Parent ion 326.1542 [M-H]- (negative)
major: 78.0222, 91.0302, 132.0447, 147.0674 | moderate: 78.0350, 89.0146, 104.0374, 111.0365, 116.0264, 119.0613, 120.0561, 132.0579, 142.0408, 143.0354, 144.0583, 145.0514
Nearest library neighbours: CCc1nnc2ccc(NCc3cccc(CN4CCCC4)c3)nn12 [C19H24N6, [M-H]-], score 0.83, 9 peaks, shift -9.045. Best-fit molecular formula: C16H18FN7. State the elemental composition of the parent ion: C16H17FN7-. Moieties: pyridine, pyrrolidine, aryl fluoride. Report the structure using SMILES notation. CCc1nnc2ccc(NC3CCN(c4ncccc4F)C3)nn12. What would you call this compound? N-{3-ethyl-[1,2,4]triazolo[4,3-b]pyridazin-6-yl}-1-(3-fluoropyridin-2-yl)pyrrolidin-3-amine. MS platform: Bruker timsTOF Pro 2. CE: 60 eV. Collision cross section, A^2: 181.2.
